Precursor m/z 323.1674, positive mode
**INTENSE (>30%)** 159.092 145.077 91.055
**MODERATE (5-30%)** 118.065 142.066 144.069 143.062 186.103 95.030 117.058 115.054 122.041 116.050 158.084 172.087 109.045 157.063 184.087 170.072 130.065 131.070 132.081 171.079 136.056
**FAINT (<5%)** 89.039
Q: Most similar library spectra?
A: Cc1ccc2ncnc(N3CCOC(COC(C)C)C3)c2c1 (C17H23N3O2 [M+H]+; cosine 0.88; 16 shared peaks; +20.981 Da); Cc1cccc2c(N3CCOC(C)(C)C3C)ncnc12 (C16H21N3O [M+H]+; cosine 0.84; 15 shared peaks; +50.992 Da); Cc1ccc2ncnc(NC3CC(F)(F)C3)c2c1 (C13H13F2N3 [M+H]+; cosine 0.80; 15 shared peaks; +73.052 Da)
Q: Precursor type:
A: [M+H]+
Q: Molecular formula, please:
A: C19H19FN4
Q: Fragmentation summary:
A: 159.092 C10H11N2+; 145.077 C9H9N2+; 144.069 C9H8N2+; 142.066 C10H8N+; 118.065 C8H8N+
Q: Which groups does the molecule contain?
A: aniline nitrogen, benzene ring, piperazine, pyrimidine, aryl fluoride
Q: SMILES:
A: Cc1ccc2ncnc(N3CCN(c4ccc(F)cc4)CC3)c2c1
Q: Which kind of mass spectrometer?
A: Bruker timsTOF Pro 2
Q: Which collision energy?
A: 60 eV
Q: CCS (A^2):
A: 180.5
